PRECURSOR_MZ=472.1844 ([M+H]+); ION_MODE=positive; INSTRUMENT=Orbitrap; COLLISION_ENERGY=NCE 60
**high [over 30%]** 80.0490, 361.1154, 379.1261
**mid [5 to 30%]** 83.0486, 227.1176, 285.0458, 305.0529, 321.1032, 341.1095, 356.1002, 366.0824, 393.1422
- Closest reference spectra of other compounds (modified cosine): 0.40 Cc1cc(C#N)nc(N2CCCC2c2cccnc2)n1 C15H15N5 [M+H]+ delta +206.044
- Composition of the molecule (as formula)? C25H24F3N3O3
- Class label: Quinolines and derivatives / Phenylquinolines
- What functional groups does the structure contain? ester, ketone, methoxy, aniline nitrogen, benzene ring, pyridine, trifluoromethyl
- 2D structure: COC(=O)C1=C(N)N(c2cccc(C(F)(F)F)c2)C2=C(C(=O)CC(C)(C)C2)C1c1cccnc1
